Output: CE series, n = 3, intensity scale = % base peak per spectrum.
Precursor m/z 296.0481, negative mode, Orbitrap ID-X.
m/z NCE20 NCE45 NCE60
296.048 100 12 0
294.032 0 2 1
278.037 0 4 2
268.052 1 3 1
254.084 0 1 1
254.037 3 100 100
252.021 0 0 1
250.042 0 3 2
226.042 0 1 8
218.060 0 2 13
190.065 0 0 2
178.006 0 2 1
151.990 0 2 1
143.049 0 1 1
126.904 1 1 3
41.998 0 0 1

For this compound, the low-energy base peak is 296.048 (C17H11ClNO2-) and the high-energy base peak is 254.037 (C15H9ClNO-).
Q: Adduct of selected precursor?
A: [M-H]-
Q: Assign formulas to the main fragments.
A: 254.037 C15H9ClNO-, 218.060 C15H8NO-
Q: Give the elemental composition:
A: C17H12ClNO2
Q: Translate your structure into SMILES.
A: CC(=O)c1c(-c2ccccc2)c2cc(Cl)ccc2[nH]c1=O
